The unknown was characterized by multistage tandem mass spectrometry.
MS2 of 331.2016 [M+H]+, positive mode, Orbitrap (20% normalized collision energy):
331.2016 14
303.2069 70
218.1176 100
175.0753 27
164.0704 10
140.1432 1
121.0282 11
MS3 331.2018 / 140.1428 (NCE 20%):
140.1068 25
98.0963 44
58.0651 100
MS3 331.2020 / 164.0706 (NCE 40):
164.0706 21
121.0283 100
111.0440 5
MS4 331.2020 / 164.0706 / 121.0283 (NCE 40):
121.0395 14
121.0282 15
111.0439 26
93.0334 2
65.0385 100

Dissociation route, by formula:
C19H27N2O3+, minus C10H17NO gives C9H10NO2+, minus C2H5N gives C7H5O2+
{"formula": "C19H26N2O3", "smiles": "CC(C)CC1C(=O)NCCN1C(=O)c1ccc(OCC2CC2)cc1"}
